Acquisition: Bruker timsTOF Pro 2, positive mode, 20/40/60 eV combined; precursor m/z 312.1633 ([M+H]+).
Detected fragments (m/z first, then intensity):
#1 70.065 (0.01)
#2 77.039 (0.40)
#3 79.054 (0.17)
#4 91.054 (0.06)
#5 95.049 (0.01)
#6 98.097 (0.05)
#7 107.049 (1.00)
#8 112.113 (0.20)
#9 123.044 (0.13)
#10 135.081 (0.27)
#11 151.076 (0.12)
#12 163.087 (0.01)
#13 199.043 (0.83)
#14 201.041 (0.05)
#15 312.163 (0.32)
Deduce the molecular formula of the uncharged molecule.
C16H25NO3S
Best-matching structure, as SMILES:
CCOc1cc(C)ccc1S(=O)(=O)N1CC(C)CC(C)C1
